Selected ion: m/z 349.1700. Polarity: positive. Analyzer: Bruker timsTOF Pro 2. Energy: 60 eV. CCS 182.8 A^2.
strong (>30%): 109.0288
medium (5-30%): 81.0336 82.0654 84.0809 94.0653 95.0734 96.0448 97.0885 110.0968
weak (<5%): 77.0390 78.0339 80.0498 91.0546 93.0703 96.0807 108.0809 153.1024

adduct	[M+H]+
neutral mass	348.1620
precursor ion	C17H25N4O2S+
fragments	110.0968 C7H12N+; 109.0288 C6H5O2+; 82.0654 C5H8N+
diagnostic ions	84.0809 = tetrahydropyridinium (piperidine type)
formula	C17H24N4O2S
rdbe	8
groups	amide, primary amine, thioether, piperidine, furan, imidazole
smiles	C1CCN(C(=O)c2ccc(CSc3nccn3C)o2)CC1C(C)N
